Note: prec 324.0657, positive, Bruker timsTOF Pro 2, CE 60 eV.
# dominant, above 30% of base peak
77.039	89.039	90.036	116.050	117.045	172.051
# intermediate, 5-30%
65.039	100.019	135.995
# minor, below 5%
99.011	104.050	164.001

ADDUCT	[M+H]+
FORMULA	C16H10ClN5O
SMILES	N#Cc1ccc(NC(=O)c2cnn(-c3ccccc3)n2)cc1Cl
